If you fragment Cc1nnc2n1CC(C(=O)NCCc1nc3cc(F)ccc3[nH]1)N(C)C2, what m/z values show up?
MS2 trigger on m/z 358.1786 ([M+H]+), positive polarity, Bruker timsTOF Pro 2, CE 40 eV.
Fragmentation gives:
Strong [over 30%]: 163.0674; 151.0986
Medium [5 to 30%]: 358.1797; 208.1206; 206.0730; 196.1199; 179.0934; 169.1091; 151.0672; 125.0826; 123.0921; 110.0718; 97.0763; 84.0559; 82.0655
Weak [up to 5%]: 273.1197; 139.0983; 125.0713; 96.0561; 83.0608
